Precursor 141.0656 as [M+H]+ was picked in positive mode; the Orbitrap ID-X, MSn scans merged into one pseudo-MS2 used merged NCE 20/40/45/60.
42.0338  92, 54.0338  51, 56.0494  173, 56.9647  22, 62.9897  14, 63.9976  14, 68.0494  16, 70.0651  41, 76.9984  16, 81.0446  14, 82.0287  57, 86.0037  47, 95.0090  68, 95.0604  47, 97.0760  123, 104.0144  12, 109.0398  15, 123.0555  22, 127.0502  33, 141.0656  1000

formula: C6H8N2O2
precursor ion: C6H9N2O2+
fragments: 127.0502 C5H7N2O2+; 97.0760 C5H9N2+; 95.0604 C5H7N2+
smiles: Cc1ncn(C)c1C(=O)O
